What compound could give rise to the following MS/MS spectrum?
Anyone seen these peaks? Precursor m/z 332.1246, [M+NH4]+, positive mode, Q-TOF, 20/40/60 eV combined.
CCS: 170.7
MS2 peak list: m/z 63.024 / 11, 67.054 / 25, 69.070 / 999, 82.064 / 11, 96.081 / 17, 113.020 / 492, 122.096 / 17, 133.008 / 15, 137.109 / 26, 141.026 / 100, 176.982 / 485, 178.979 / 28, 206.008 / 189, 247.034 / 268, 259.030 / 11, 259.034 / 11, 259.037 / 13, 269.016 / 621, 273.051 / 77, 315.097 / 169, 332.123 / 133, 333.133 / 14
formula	C14H16F2N2O2S
smiles	CC(C1CC1)N(CCC#N)S(=O)(=O)c1cccc(F)c1F
name	N-(2-cyanoethyl)-N-(1-cyclopropylethyl)-2,3-difluorobenzene-1-sulfonamide
